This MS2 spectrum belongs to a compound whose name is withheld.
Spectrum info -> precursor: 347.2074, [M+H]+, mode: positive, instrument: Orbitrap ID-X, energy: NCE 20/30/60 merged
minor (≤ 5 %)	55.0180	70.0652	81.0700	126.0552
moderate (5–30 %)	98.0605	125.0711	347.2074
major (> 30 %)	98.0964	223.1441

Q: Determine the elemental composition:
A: C18H26N4O3
Q: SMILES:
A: Cc1ncnc(OCC2CCN(C(=O)C3CCC(=O)NC3)CC2)c1C
